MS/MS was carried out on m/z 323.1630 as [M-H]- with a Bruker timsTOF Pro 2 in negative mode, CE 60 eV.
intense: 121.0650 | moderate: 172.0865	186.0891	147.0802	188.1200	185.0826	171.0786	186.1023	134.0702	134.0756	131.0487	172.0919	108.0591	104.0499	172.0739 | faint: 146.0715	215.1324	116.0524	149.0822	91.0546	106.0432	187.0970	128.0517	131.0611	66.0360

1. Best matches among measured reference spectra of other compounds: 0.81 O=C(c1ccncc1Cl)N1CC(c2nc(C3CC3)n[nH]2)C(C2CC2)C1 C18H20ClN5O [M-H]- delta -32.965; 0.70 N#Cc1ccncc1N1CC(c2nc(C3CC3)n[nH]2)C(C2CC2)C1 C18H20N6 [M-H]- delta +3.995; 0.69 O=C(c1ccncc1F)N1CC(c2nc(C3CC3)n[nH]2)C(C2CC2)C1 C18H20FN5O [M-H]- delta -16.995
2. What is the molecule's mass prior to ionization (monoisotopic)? 324.1699
3. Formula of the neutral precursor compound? C17H20N6O
4. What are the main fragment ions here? 215.1324 C12H15N4-, 188.1200 C11H14N3-, 121.0650 C8H9O-, 108.0591 C5H6N3-, 104.0499 C7H6N-
5. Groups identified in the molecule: amide; pyrrolidine
6. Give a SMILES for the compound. O=C(c1cccnn1)N1CC(c2nc(C3CC3)n[nH]2)C(C2CC2)C1
